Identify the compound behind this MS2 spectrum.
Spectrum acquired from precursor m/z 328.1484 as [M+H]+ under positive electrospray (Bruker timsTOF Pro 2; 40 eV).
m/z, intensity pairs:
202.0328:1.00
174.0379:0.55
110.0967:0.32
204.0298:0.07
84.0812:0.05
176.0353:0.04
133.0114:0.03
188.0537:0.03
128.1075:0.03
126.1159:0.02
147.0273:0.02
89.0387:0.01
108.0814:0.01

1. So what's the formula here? C18H21N3OS
2. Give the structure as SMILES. Cc1nc(-c2ccc(C(=O)N3CC(N4CCCC4)C3)cc2)cs1
